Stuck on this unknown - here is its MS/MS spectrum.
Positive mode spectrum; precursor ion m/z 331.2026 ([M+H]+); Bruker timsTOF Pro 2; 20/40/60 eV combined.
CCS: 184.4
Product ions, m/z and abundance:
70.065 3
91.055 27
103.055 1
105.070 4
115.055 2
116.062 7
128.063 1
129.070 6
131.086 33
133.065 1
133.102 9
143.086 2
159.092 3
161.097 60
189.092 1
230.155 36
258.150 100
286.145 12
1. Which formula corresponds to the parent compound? C19H26N2O3
2. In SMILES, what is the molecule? CN(C)C(=O)C1CCCN1C(=O)COc1ccc2c(c1)CCCC2
3. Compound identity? N,N-dimethyl-1-[2-(5,6,7,8-tetrahydronaphthalen-2-yloxy)acetyl]pyrrolidine-2-carboxamide
